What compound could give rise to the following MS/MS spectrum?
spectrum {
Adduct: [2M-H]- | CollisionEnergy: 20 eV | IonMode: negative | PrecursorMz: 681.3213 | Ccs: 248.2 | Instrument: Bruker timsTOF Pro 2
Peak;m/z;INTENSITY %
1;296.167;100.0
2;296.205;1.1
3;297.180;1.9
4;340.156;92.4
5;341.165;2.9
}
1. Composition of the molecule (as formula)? C20H23NO4
2. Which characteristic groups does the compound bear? carboxylic acid; amide; benzene ring; furan
3. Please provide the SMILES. CC(C)C1CCc2ccccc2C1NC(=O)c1ccoc1CC(=O)O
4. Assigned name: 2-(3-{[2-(propan-2-yl)-1,2,3,4-tetrahydronaphthalen-1-yl]carbamoyl}furan-2-yl)acetic acid
